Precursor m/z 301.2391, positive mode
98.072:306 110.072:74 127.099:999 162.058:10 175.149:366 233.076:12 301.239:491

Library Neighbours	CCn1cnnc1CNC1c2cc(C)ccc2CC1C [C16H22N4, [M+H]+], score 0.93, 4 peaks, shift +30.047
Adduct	[M+H]+
Formula	C18H28N4
Fragments	175.149 C13H19+, 127.099 C5H11N4+, 110.072 C5H8N3+, 98.072 C4H8N3+
Smiles	Cc1nnc(CNC(C)(C)c2ccc(C(C)(C)C)cc2)n1C
Instrument	Bruker timsTOF Pro 2
Collision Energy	20 eV
Ccs	172.7
